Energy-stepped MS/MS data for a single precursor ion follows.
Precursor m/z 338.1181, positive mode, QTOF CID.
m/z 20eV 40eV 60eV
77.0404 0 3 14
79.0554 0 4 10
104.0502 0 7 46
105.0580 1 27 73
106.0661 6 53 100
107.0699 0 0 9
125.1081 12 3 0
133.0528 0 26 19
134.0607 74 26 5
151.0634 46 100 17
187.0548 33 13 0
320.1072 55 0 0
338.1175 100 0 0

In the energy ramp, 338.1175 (C15H20N3O4S+) starts as the base peak and 106.0661 (C7H8N+) ends as it.
Question: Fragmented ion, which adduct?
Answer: [M+H]+
Question: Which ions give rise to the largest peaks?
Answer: 320.1072 C15H18N3O3S+, 151.0634 C8H9NO2+, 134.0607 C8H8NO+, 133.0528 C8H7NO+, 125.1081 C7H13N2+, 106.0661 C7H8N+, 105.0580 C7H7N+, 104.0502 C7H6N+
Question: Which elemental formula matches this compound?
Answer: C15H19N3O4S
Question: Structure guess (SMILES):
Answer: Cc1c(NS(=O)(=O)c2cn(CC(C)C)cn2)cccc1C(=O)O
